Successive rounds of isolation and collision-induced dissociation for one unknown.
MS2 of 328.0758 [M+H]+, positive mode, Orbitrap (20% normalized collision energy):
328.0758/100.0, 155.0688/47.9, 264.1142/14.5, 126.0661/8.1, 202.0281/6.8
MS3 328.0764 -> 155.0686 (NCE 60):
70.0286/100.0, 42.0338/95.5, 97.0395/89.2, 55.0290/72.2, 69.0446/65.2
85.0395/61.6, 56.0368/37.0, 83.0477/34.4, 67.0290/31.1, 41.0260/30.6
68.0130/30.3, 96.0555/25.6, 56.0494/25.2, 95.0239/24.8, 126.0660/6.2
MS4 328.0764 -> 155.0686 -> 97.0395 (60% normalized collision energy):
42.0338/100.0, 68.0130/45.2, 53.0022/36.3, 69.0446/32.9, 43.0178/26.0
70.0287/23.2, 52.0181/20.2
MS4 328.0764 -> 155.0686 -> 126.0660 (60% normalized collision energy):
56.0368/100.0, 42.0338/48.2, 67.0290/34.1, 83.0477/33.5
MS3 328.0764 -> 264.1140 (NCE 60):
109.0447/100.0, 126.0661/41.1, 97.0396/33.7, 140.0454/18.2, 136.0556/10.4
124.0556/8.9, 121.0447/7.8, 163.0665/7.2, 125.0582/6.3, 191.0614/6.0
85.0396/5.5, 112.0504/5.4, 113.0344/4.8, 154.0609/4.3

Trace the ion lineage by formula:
C13H15FN3O4S+ -(C7H6FO2S)-> C6H9N3O2+ -(C2H4NO)-> C4H5N2O+
C13H15FN3O4S+ -(C7H6FO2S)-> C6H9N3O2+ -(CHO)-> C5H8N3O+
1. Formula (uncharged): C13H14FN3O4S
2. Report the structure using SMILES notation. COc1ncc(NS(=O)(=O)Cc2ccccc2F)c(OC)n1
